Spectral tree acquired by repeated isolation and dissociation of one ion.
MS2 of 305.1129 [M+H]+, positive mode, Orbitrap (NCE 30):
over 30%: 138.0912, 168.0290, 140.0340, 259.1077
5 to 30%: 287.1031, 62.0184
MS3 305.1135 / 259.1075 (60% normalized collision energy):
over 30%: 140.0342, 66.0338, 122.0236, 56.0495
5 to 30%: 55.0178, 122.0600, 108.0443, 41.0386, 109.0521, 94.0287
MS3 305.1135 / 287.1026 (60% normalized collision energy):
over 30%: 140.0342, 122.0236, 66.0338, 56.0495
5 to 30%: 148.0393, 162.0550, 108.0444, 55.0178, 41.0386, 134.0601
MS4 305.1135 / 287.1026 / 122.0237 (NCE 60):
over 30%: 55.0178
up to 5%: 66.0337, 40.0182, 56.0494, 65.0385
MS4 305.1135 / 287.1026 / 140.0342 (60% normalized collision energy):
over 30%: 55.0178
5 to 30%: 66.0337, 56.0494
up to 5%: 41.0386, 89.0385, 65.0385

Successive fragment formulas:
C15H17N2O5+, minus CH2O2 gives C14H15N2O3+
C15H17N2O5+, minus H2O gives C15H15N2O4+, minus C9H11NO2 gives C6H4NO2+
C15H17N2O5+, minus H2O gives C15H15N2O4+, minus C9H9NO gives C6H6NO3+
{"formula": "C15H16N2O5", "smiles": "CCOc1ccc(NC(=O)CCc2ocnc2C(=O)O)cc1"}
